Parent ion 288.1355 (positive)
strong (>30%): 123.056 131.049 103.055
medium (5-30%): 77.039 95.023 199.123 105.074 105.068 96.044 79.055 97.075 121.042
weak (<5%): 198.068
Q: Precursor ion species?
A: [M+H]+
Q: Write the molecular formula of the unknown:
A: C15H17N3O3
Q: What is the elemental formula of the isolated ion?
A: C15H18N3O3+
Q: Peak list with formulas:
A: 131.049 C9H7O+; 123.056 C6H7N2O+; 103.055 C8H7+; 95.023 C4H3N2O+; 77.039 C6H5+
Q: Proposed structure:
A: CCn1cc(C(=O)NCCc2cccc(C(=O)O)c2)cn1
Q: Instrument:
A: Bruker timsTOF Pro 2
Q: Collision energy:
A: 40 eV
Q: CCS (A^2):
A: 162.9
